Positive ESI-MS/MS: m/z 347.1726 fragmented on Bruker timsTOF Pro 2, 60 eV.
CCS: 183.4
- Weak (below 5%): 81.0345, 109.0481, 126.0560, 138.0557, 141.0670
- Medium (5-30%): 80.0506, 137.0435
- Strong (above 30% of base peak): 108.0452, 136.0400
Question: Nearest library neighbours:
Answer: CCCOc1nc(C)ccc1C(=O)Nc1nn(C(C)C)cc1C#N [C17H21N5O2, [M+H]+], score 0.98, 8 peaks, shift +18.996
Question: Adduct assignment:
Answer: [M+H]+
Question: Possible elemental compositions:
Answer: C15H27FN4S2 (-2.3 ppm), C17H22N4O4 (+3.5 ppm), C12H28FN2O6P (-4.6 ppm), C17H23ClN6 (-5.6 ppm), C12H22F4N4O3 (+7.3 ppm); 54 CHNOPSFCl formulas within 10 ppm
Question: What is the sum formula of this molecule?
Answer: C17H22N4O4
Question: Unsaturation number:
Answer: 9
Question: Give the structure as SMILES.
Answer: CCCOc1nc(C)ccc1C(=O)N1CCCC2(C1)NC(=O)NC2=O
